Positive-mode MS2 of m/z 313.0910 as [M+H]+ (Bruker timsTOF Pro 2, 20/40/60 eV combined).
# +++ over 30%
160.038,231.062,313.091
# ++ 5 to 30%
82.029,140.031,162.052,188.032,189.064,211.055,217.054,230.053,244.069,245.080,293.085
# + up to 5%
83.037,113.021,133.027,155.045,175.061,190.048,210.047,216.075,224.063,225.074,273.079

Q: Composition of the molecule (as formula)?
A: C13H11F3N4O2
Q: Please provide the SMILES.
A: Cc1cc(C(F)(F)F)c2c(=O)n(Cc3ccon3)n(C)c2n1
